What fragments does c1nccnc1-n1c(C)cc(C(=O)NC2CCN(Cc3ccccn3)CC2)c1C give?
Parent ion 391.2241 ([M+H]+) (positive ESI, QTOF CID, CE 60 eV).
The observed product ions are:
200.082 1.00 C11H10N3O+; 172.088 0.24 C10H10N3+; 159.056 0.12; 157.065 0.10; 131.061 0.10 C8H7N2+; 145.077 0.09 C9H9N2+; 171.080 0.06; 120.054 0.03; 170.072 0.03 C10H8N3+; 104.050 0.02 C7H6N+; 79.029 0.02 C4H3N2+
Collision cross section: 199.8
